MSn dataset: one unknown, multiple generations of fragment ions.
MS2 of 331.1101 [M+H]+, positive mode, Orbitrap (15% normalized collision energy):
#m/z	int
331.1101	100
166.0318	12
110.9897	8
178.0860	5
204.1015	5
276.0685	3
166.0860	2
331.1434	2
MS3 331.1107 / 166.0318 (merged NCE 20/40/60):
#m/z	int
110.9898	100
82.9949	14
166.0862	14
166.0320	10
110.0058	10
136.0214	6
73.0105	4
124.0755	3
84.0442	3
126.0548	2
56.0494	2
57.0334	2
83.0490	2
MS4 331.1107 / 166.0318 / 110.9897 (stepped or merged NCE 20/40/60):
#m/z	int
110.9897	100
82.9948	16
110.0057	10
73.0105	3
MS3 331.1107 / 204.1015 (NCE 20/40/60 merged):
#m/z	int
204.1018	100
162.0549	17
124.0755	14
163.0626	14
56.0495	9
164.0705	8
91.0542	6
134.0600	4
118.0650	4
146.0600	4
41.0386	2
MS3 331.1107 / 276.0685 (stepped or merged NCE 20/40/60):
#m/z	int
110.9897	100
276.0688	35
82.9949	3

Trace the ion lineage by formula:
C17H19N2O3S+, minus C9H11NO2 gives C8H8NOS+, minus C3H5N gives C5H3OS+
C17H19N2O3S+, minus C5H5NOS gives C12H14NO2+
C17H19N2O3S+, minus C3H5N gives C14H14NO3S+
1. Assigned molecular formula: C17H18N2O3S
2. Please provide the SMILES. c1sccc1C(=O)N1CC(Oc2cc(C)n(C3CC3)c(=O)c2)C1
